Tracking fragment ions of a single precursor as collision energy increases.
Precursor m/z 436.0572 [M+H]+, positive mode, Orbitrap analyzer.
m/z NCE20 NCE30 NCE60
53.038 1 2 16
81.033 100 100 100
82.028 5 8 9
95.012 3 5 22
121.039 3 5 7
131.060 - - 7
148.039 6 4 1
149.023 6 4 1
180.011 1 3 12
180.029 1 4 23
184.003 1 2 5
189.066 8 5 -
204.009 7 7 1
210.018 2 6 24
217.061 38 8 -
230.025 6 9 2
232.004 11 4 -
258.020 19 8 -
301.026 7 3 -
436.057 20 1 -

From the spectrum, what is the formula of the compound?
C19H12F3N3O4S
Deduced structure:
O(c1nc2c(C(F)(F)F)cccc2s1)C1CN(C(=O)c2cc(-c3ccco3)on2)C1
